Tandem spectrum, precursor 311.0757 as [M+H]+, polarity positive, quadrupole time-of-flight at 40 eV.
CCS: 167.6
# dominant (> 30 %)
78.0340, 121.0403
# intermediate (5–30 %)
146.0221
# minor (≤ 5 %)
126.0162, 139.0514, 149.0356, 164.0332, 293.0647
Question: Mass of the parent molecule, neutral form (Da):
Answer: 310.0678
Question: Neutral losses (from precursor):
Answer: H2O (water) to 293.0647
Question: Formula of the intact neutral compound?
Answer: C13H9F3N4O2
Question: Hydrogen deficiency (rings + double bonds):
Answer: 10
Question: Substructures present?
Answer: amide, pyridine, trifluoromethyl
Question: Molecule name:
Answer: N2-[4-(trifluoromethyl)pyridin-2-yl]pyridine-2,5-dicarboxamide
Question: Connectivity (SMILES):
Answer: NC(=O)c1ccc(C(=O)Nc2cc(C(F)(F)F)ccn2)nc1
